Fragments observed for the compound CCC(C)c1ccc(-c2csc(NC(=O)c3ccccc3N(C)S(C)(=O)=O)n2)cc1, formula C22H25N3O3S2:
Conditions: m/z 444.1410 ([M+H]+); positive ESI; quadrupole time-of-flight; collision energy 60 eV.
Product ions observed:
Masse 91.0544 Int. 12 C7H7+, Masse 104.0497 Int. 8 C7H6N+, Masse 105.0574 Int. 9 C7H7N+, Masse 106.0654 Int. 18 C7H8N+, Masse 116.0500 Int. 27 C8H6N+, Masse 134.0606 Int. 100 C8H8NO+, Masse 203.0644 Int. 16 C11H11N2S+, Masse 302.1288 Int. 10
